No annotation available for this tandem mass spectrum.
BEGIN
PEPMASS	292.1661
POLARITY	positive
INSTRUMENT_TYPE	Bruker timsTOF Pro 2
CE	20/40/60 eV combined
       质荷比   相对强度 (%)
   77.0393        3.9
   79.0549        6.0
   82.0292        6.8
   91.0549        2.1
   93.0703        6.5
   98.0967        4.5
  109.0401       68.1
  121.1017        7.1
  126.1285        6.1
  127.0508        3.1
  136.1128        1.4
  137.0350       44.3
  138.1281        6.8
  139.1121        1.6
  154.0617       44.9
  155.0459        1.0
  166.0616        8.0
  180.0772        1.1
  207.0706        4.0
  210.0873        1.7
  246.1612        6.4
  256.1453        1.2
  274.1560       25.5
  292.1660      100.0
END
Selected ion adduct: [M+H]+. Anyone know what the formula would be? C15H21N3O3. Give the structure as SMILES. COc1cnc(C(=O)N2CCC(O)C3CCCCC32)nc1.
